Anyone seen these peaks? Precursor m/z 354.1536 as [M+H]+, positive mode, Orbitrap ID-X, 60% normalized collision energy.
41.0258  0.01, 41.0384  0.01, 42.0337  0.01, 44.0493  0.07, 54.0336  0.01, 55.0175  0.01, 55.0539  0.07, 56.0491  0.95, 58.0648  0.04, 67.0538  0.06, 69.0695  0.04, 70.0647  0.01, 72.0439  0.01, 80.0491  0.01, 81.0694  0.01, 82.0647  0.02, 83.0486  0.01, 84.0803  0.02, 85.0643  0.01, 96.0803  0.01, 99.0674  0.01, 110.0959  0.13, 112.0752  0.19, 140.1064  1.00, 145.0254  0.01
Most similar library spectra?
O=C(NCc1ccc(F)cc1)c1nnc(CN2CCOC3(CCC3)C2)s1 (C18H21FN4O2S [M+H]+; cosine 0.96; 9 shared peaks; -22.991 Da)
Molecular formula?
C16H18F3N5O
Ion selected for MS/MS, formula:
C16H19F3N5O+
Major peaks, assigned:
140.1064 C8H14NO+; 112.0752 C6H10NO+; 110.0959 C7H12N+; 56.0491 C3H6N+; 44.0493 C2H6N+
Compute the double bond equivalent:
9
What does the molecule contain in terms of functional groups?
tertiary amine; benzene ring; morpholine; trifluoromethyl
Assigned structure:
FC(F)(F)c1ccc(-n2nnnc2CN2CCOC3(CCC3)C2)cc1
Name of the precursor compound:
8-({1-[4-(trifluoromethyl)phenyl]-1H-1,2,3,4-tetrazol-5-yl}methyl)-5-oxa-8-azaspiro[3.5]nonane
